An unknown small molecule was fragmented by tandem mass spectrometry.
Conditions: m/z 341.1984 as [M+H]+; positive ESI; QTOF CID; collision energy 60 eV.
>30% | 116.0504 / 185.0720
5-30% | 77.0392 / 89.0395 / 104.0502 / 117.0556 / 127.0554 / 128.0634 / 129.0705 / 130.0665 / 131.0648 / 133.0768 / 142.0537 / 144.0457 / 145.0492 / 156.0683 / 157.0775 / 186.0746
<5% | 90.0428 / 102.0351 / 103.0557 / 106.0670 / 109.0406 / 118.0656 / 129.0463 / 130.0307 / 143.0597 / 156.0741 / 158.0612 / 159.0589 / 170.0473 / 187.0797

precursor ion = C19H25N4O2+
diagnostic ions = 77.0392 = phenyl
formula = C19H24N4O2
smiles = C1CN(C(=O)c2cn(-c3ccccc3)nc2C)CCC1CNC(C)=O
